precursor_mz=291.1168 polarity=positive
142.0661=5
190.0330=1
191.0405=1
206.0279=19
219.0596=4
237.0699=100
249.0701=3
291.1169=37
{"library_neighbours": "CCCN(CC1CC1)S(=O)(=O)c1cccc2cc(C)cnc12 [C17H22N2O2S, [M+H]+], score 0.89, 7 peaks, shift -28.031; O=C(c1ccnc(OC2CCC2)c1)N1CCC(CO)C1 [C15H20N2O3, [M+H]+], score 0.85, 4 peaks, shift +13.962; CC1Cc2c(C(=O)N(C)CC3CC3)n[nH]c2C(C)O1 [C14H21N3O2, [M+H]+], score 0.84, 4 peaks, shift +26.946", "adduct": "[M+H]+", "neutral_mass": "290.1089", "formula": "C15H18N2O2S", "fragments": "237.0699 C11H13N2O2S+, 219.0596 C11H11N2OS+, 206.0279 C10H8NO2S+, 142.0661 C10H8N+", "smiles": "Cc1cnc2c(S(=O)(=O)N(C)CC3CC3)cccc2c1", "instrument": "Bruker timsTOF Pro 2", "collision_energy": "20 eV", "ccs": "164.7"}
